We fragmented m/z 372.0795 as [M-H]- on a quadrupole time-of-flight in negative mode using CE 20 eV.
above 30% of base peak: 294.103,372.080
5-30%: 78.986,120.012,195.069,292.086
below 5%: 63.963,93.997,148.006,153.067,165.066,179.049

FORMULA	C15H20ClN3O4S
SMILES	CC(NS(C)(=O)=O)C(=O)N(C)C1CCN(c2ccccc2Cl)C1=O
